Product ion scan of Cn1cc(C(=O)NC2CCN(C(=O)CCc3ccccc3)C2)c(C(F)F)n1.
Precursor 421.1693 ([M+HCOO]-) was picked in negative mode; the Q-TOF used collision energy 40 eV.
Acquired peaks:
strong (>30%): 91.030 [C5H3N2-] 131.043 [C5H5F2N2-] 243.107 [C10H13F2N4O-] 375.164 [C19H21F2N4O2-]
medium (5-30%): 111.037 [C5H4FN2-] 111.056 [C5H7N2O-] 148.077 [C9H10NO-] 162.092 [C10H12NO-]
Ion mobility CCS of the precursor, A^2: 202.1
